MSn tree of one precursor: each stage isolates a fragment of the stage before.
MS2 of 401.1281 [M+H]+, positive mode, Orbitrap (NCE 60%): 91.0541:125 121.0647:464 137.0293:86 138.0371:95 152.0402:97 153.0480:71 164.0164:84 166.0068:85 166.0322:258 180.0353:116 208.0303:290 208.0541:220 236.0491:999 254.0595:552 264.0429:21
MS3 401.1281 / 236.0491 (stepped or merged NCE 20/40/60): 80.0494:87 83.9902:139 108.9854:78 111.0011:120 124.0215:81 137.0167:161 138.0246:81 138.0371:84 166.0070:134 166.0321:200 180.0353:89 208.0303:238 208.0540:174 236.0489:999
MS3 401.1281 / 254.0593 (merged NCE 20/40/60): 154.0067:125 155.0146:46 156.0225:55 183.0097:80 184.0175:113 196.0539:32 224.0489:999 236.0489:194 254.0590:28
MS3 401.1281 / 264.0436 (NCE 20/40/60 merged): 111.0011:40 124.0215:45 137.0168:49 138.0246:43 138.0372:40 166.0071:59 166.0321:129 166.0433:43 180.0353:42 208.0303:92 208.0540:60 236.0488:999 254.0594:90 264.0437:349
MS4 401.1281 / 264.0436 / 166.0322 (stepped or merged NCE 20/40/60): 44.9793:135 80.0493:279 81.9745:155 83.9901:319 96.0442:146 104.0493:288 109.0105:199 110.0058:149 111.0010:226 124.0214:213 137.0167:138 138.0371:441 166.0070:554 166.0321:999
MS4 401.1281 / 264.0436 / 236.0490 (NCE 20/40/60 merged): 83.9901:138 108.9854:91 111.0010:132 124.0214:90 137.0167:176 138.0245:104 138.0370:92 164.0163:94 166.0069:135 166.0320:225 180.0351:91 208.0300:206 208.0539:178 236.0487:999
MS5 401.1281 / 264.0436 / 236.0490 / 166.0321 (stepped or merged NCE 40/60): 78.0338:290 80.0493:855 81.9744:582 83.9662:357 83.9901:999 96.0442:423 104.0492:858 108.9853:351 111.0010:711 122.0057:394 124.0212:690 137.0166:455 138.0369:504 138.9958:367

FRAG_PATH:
C19H21N4O4S+, minus C9H11NO2 gives C10H10N3O2S+
C19H21N4O4S+, minus C8H11NO gives C11H10N3O3S+, minus CO gives C10H10N3O2S+
1. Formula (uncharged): C19H20N4O4S
2. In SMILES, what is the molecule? O=c1c2c(cnn1CC(=O)NCc1cccc(OC)c1)SCC(=O)N2C1CC1
